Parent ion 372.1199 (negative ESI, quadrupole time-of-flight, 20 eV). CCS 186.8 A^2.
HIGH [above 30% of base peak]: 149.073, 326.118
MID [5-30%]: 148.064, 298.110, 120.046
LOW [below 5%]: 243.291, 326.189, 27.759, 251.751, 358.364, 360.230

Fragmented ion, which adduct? [M+HCOO]-. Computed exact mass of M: 327.1219. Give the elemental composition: C17H17N3O4. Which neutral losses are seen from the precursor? CH2O2 (formic acid from the adduct) to 326.118. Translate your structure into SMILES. CC1CN(C(=O)COc2ccc(C(N)=O)cc2)c2cccnc2O1.
